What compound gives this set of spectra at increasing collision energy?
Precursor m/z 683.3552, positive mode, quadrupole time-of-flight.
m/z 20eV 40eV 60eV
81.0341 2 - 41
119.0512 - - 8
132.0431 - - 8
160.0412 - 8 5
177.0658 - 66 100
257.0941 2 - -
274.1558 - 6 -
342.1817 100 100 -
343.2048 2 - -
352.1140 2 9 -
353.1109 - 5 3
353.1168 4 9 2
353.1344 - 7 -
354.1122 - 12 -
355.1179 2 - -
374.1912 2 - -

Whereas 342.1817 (C19H24N3O3+) is the most intense fragment under gentle conditions, 177.0658 (C9H9N2O2+) prevails under harsh ones.
ADDUCT	[2M+H]+
FRAGMENTS	342.1817 C19H24N3O3+; 177.0658 C9H9N2O2+; 81.0341 C5H5O+
FORMULA	C19H23N3O3
SMILES	NC(=O)NCc1ccc(C(=O)N(Cc2ccco2)C2CCCC2)cc1
